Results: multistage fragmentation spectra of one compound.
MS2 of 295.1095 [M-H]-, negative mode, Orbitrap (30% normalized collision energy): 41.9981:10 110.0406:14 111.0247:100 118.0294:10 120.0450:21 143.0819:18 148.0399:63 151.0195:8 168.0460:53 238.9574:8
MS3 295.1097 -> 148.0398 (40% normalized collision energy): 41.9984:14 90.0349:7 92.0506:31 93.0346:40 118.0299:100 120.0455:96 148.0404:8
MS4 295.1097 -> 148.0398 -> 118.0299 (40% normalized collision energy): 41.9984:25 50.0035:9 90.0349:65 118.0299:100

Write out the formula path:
C14H16FN2O4- -(C6H10FNO2)-> C8H6NO2- -(CH2O)-> C7H4NO-
{"formula": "C14H17FN2O4", "smiles": "NC(=O)C1(O)CCN(C(=O)COc2ccccc2F)CC1"}
